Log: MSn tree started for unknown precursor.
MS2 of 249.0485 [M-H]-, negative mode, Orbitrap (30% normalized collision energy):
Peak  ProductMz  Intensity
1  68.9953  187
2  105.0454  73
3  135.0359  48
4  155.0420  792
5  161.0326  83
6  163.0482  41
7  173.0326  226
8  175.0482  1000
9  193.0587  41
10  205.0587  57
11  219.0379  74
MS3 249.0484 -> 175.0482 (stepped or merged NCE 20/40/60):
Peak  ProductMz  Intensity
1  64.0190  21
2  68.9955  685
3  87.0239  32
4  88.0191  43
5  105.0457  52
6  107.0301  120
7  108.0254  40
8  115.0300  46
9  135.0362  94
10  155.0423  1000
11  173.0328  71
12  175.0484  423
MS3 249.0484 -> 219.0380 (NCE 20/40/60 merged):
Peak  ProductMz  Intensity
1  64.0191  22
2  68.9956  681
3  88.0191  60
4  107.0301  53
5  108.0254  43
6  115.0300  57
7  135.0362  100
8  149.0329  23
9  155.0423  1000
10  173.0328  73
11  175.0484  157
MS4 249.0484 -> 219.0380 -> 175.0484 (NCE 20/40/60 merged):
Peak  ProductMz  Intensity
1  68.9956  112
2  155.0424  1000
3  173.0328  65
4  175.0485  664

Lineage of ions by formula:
C9H8F3N2O3- -(C2H2O3)-> C7H6F3N2-
C9H8F3N2O3- -(CH2O)-> C8H6F3N2O2- -(CO2)-> C7H6F3N2-
formula: C9H9F3N2O3
smiles: O=C(O)Cn1nc(C(F)(F)F)c2c1CCOC2
